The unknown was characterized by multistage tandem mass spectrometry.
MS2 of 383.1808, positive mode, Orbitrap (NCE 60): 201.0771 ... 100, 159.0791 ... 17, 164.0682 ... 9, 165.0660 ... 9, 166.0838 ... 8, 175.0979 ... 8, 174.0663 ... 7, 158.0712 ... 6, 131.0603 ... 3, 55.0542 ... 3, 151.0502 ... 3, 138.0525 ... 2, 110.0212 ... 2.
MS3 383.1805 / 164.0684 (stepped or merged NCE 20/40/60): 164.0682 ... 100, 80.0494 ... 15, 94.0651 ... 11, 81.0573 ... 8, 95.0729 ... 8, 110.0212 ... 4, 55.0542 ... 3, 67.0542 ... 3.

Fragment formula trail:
C17H22F3N6O+, minus C10H13N5O gives C7H9F3N+
1. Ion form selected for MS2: [M+H]+
2. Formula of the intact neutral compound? C17H21F3N6O
3. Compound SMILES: O=C(NCc1ccnc(-n2ccnc2)c1)NCC1CCN(CC(F)(F)F)C1
